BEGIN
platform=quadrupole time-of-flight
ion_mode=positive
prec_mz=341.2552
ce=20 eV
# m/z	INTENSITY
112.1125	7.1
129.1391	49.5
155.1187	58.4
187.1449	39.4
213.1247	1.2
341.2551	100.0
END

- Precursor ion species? [M+H]+
- Can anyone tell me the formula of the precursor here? C17H33N4O3+
- What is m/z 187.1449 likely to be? C9H19N2O2+
- Product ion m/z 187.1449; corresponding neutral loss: C8H14N2O
- Which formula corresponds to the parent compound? C17H32N4O3
- Output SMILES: COCCC(=O)N1CCC(NC(=O)NCC2CCCCCN2)CC1
- Annotated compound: 1-[(azepan-2-yl)methyl]-3-[1-(3-methoxypropanoyl)piperidin-4-yl]urea
